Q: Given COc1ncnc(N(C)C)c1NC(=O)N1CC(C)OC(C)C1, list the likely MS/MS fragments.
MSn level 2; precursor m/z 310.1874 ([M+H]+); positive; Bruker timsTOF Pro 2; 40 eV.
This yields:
STRONG (> 30 %): 195.088 [C8H11N4O2+] 180.065
MEDIUM (5–30 %): 167.093 [C7H11N4O+] 152.060 151.062 [C6H7N4O+] 151.038 84.045 [C4H6NO+]
WEAK (≤ 5 %): 179.057 [C7H7N4O2+] 154.061 [C6H8N3O2+] 142.087 [C7H12NO2+] 138.067 [C6H8N3O+] 126.066 [C5H8N3O+] 98.097 [C6H12N+] 98.072 [C4H8N3+]
